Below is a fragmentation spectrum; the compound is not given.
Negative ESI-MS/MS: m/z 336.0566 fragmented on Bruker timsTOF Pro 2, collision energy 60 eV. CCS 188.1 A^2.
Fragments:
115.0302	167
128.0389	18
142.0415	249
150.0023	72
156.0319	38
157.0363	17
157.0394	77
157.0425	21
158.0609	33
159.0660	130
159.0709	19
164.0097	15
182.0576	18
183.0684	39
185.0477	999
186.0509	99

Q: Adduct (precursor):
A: [M-H]-
Q: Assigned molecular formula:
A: C16H11N5O2S
Q: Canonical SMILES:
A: O=C(Nc1cccc(-c2nnc[nH]2)c1)c1csc(-c2ccoc2)n1
